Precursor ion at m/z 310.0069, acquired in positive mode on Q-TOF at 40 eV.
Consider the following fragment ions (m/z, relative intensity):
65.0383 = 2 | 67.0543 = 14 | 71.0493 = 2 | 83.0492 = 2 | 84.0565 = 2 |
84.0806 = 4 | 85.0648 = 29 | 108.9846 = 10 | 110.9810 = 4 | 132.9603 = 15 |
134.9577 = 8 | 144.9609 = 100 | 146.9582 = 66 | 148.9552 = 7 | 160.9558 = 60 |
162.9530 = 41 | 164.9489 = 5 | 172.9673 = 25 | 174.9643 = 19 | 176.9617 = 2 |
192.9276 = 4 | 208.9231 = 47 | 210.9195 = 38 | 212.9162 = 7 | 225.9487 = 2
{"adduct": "[M+H]+", "formula": "C11H13Cl2NO3S", "smiles": "O=S(=O)(NCC1CCCO1)c1c(Cl)cccc1Cl", "name": "2,6-dichloro-N-[(oxolan-2-yl)methyl]benzene-1-sulfonamide"}
